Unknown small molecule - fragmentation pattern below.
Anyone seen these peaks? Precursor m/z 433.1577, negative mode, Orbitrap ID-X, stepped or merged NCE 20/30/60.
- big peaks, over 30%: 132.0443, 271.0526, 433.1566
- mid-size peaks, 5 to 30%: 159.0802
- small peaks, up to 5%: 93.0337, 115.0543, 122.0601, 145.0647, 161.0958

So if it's [M-H]-, the molecule itself is 433.1577 + 1.0073 = 434.1650 Da.
Elemental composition C25H26N2O3S (-3.3 ppm, RDBE 14), picked from 99 formulas within 5 ppm.
Assign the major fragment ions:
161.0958 C11H13O-, loss of C14H12N2O2S
159.0802 C11H11O-, loss of C14H14N2O2S
145.0647 C10H9O-, loss of C15H16N2O2S
132.0443 C8H6NO-, loss of C17H19NO2S
For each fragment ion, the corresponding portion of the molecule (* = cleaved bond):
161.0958 *C1(c2ccccc2)CCOCC1
159.0802 *C1(c2ccccc2)CCOCC1
Note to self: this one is O=C(Cc1ccc(NC(=O)C2(c3ccccc3)CCOCC2)cc1)NCc1cccs1, C25H26N2O3S.
